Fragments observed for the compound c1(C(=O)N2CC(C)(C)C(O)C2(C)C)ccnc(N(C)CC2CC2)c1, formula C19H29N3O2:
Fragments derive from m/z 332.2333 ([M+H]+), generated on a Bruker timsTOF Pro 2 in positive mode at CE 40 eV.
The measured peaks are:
s (above 30% of base peak) | 135.056, 278.187, 332.235
m (5-30%) | 162.116, 164.083, 176.083, 189.103, 290.187
